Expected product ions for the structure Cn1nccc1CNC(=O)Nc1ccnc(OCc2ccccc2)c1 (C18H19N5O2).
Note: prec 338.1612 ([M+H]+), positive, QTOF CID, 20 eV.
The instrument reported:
ion 91.055: 80 <C7H7+>,
ion 111.056: 9 <C5H7N2O+>,
ion 112.088: 4 <C5H10N3+>,
ion 149.035: 5 <C7H5N2O2+>,
ion 166.062: 5 <C7H8N3O2+>,
ion 173.108: 16 <C11H13N2+>,
ion 185.108: 12 <C12H13N2+>,
ion 201.103: 46 <C12H13N2O+>,
ion 227.082: 41 <C13H11N2O2+>,
ion 228.114: 35 <C13H14N3O+>,
ion 256.109: 6 <C14H14N3O2+>,
ion 338.161: 100 <C18H20N5O2+>
